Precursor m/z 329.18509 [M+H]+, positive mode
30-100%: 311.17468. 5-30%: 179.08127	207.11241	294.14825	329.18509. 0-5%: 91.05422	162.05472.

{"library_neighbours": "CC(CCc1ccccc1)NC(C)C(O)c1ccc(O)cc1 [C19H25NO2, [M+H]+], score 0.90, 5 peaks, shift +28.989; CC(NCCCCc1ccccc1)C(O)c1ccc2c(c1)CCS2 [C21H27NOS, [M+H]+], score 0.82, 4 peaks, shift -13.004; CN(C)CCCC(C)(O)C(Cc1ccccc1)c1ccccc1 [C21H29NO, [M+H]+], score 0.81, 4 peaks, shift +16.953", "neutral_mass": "328.1787", "formula": "C19H24N2O3", "fragments": "311.17468 C19H23N2O2+, 294.14825 C19H20NO2+, 207.11241 C11H15N2O2+, 179.08127 C9H11N2O2+, 162.05472 C9H8NO2+", "neutral_losses": "H2O (water) to 311.17468", "class": "Benzoic acids and derivatives", "groups": "amide, phenol, alcohol, secondary amine, benzene ring", "name": "labetalol", "smiles": "CC(CCc1ccccc1)NCC(O)c1ccc(O)c(C(N)=O)c1", "instrument": "Orbitrap ID-X", "collision_energy": "15% (normalized)"}
